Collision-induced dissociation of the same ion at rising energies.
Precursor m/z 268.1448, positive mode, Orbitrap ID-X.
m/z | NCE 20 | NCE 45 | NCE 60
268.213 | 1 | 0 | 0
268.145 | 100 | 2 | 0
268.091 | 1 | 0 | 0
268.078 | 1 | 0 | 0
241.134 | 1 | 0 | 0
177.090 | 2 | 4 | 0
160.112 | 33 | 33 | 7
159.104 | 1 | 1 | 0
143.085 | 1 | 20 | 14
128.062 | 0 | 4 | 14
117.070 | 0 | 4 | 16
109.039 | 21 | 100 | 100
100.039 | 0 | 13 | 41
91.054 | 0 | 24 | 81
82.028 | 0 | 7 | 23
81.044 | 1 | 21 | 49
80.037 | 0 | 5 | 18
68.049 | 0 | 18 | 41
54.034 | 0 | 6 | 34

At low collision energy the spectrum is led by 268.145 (C16H18N3O+); at high energy, 109.039 (C5H5N2O+) takes over.
ADDUCT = [M+H]+
FRAGMENTS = 160.112 C11H14N+; 143.085 C11H11+; 128.062 C10H8+; 117.070 C9H9+; 109.039 C5H5N2O+; 91.054 C7H7+; 82.028 C4H4NO+; 81.044 C4H5N2+
FORMULA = C16H17N3O
SMILES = O=C(c1ccnnc1)N1CCC(Cc2ccccc2)C1
